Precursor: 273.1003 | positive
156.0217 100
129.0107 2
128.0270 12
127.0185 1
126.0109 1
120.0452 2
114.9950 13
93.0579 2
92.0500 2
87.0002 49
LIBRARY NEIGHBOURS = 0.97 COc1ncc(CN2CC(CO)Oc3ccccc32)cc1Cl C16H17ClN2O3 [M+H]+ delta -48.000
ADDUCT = [M+H]+
CANDIDATE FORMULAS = C12H17ClN2O3 (+0.9 ppm), C11H9FN8 (-1.5 ppm), C9H18ClFN2O4 (-3.3 ppm), C10H22ClO4P (-5.1 ppm); 30 CHNOPSFCl formulas within 10 ppm
FORMULA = C12H17ClN2O3
FRAGMENTS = 156.0217 C7H7ClNO+; 128.0270 C6H7ClN+
GROUPS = alcohol; methoxy; tertiary amine; pyridine; pyrrolidine; aryl chloride
SMILES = COc1ncc(CN2CC(O)CC2CO)cc1Cl
INSTRUMENT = Bruker timsTOF Pro 2
COLLISION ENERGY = 40 eV
CCS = 162.1
